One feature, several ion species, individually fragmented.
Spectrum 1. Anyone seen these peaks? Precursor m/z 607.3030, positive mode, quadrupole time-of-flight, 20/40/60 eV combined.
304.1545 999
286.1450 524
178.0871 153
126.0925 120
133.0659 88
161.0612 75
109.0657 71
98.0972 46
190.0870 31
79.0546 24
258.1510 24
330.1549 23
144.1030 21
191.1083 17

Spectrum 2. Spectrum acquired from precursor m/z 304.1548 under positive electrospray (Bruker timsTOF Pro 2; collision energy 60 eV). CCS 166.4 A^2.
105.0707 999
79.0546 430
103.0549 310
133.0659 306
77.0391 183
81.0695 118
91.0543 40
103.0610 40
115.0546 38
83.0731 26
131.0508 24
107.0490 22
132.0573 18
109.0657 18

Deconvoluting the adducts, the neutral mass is 303.1479 from 607.3030 as [2M+H]+; 303.1475 from 304.1548 as [M+H]+.
- Determine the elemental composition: C17H21NO4
- Main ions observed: from the [M+H]+ precursor, 133.0659 C9H9O+; 105.0707 C8H9+; 103.0549 C8H7+; 79.0546 C6H7+; 77.0391 C6H5+
- Structure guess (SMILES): O=C(O)C(CNC(=O)C1COc2ccccc2C1)CC1CC1
